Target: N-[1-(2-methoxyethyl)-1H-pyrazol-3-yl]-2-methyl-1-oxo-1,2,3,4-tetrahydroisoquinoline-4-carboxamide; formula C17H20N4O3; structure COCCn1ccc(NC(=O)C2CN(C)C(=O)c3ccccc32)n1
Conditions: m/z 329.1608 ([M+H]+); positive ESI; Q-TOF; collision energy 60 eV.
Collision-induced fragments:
s (> 30 %):
89.039 [C7H5+] 91.055 [C7H7+] 160.076 [C10H10NO+] 200.083 [C11H10N3O+]
m (5–30 %):
145.053 [C7H5N4+] 119.050 [C8H7O+] 135.045 117.034 [C8H5O+]
